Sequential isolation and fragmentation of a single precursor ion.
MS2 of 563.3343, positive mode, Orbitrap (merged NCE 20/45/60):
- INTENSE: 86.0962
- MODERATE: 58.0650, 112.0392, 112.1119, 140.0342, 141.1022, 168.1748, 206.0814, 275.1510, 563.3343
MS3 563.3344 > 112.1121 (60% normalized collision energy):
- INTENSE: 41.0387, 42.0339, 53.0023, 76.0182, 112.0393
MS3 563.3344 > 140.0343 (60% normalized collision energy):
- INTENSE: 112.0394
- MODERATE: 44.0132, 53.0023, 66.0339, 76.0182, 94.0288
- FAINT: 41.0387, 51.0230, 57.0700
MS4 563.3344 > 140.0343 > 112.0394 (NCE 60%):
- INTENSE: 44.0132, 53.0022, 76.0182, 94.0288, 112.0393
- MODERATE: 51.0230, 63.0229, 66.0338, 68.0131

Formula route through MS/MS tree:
C31H43N6O4+ -(C24H29N5O4)-> C7H14N+
Question: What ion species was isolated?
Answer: [M+H]+
Question: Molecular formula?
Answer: C31H42N6O4
Question: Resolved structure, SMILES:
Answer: CCN1C(C)(C)CC(Oc2ccc(C(=O)Nc3ccc(NC(=O)Nc4cc(C(C)(C)C)on4)cc3)nc2)CC1(C)C
